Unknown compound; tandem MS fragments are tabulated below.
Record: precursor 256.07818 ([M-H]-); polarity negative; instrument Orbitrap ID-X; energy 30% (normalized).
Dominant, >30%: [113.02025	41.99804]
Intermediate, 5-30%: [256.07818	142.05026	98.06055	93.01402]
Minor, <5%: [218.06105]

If [M-H]- is correct, the neutral compound is 256.07818 + 1.0073 = 257.0855 Da.
5 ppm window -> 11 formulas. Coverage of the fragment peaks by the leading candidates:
C6H14F2N5O2P +0.5 ppm, 90%
C10H15F4NS -2.6 ppm, 55%
C12H13F2NO3 -3.5 ppm, 98%
Fragment-based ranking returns C12H13F2NO3; error = -3.5 ppm, RDBE = 6.
The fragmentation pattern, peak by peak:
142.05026 C6H8NO3-, loss of C6H4F2
113.02025 C6H3F2-, loss of C6H9NO3
98.06055 C5H8NO-, loss of C7H4F2O2
93.01402 C6H2F-, loss of C6H10FNO3
41.99804 CNO-, loss of C11H12F2O2; cyanate
Substructures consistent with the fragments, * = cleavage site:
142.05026 *C(=O)NCCCCC(=O)O
113.02025 *c1cc(F)ccc1F
ID: O=C(O)CCCCNC(=O)c1cc(F)ccc1F  FORMULA: C12H13F2NO3
